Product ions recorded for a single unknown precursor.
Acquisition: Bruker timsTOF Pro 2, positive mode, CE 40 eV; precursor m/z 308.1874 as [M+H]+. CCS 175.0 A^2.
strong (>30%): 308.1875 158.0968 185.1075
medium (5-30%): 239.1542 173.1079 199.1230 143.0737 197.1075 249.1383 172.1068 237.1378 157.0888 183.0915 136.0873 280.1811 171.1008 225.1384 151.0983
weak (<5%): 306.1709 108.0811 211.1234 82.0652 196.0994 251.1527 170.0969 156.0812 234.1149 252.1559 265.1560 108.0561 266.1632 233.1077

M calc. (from [M+H]+): 308.1874 - 1.0073 = 307.1801 Da
Formula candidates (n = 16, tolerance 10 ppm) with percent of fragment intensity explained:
C18H21N5 +1.4 ppm, 93%
C15H22FN5O -2.3 ppm, 82%
C11H26N5O3P +9.1 ppm, 68%
Top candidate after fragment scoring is C18H21N5 at +1.4 ppm with RDBE 11.
Proposed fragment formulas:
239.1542 C16H19N2+, loss of C2H3N3
199.1230 C13H15N2+, loss of C5H7N3
185.1075 C12H13N2+, loss of C6H9N3
173.1079 C11H13N2+, loss of C7H9N3
158.0968 C11H12N+, loss of C7H10N4
Fragmentation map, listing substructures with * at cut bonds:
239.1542 *C1CCN(c2c(C)c(C)nc3ccccc23)CC1
173.1079 *N(*)c1c(C)c(C)nc2ccccc12
158.0968 *c1c(C)c(C)nc2ccccc12
Structure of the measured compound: 2,3-dimethyl-4-[4-(4H-1,2,4-triazol-3-yl)piperidin-1-yl]quinoline, C18H21N5, C1CC(c2nnc[nH]2)CCN1c1c(C)c(C)nc2ccccc12.
